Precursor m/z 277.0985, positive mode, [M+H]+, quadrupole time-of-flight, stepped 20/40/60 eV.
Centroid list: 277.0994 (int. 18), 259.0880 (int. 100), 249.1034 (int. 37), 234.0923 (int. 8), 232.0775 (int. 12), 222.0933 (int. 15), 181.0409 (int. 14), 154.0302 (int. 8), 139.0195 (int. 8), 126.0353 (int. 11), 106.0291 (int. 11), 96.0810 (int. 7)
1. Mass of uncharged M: 276.0910
2. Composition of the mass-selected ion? C14H14FN2O3+
3. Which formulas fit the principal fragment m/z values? 259.0880 C14H12FN2O2+, 249.1034 C13H14FN2O2+, 222.0933 C12H13FNO2+
4. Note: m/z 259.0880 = C14H12FN2O2+
5. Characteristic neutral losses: H2O (water) to 259.0880, CO (carbon monoxide) to 249.1034
6. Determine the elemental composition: C14H13FN2O3
7. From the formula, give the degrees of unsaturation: 9
8. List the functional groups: carboxylic acid, amide, nitrile, benzene ring, aryl fluoride
9. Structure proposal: N#CC1(C(=O)Nc2ccc(C(=O)O)cc2F)CCCC1
10. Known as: 4-(1-cyanocyclopentaneamido)-3-fluorobenzoic acid
